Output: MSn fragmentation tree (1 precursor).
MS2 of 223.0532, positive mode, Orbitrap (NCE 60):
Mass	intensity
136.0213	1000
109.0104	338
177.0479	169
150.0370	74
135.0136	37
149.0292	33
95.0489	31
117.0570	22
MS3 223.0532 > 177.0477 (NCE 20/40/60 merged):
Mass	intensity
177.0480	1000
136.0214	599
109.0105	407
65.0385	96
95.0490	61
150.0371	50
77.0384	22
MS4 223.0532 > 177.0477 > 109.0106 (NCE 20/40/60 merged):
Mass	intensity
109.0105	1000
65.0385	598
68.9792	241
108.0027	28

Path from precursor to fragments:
C10H11N2O2S+ -(CH2O2)-> C9H9N2S+
How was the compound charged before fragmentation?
[M+H]+
MolecularFormula:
C10H10N2O2S
Give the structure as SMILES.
c1(N(C)CC(=O)O)nc2ccccc2s1
